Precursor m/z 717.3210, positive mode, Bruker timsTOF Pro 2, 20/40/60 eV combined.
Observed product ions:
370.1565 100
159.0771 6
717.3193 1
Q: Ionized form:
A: [2M+Na]+
Q: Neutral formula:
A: C18H25N3O2S
